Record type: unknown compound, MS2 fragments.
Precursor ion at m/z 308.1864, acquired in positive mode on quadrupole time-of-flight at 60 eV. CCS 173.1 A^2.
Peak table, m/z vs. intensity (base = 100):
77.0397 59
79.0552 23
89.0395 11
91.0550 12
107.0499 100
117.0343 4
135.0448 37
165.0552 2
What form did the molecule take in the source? [M+H]+
What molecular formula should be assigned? C17H25NO4
Structural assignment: COc1ccc(C(=O)O)cc1CN1CCCOC(C(C)C)C1
Chemical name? 4-methoxy-3-{[2-(propan-2-yl)-1,4-oxazepan-4-yl]methyl}benzoic acid
